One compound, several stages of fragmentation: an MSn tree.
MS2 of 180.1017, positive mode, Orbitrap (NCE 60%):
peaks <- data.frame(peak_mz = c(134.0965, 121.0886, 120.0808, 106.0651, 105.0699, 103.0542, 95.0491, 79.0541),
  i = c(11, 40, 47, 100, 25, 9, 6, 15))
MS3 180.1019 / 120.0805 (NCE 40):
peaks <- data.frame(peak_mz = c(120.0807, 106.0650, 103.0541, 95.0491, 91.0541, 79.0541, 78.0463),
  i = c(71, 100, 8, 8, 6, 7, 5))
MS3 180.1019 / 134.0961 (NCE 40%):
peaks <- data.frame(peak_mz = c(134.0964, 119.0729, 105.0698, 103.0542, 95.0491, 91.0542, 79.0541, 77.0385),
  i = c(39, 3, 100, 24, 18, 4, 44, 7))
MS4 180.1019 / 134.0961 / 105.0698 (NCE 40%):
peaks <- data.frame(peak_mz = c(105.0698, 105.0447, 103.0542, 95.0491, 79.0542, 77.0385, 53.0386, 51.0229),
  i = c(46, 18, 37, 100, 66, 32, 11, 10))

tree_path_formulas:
C10H14NO2+, minus C2H4O2 gives C8H10N+
C10H14NO2+, minus CH2O2 gives C9H12N+, minus CH3N gives C8H9+
{"adduct": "[M+H]+", "formula": "C10H13NO2", "smiles": "c1(C)cccc(C)c1NCC(=O)O"}
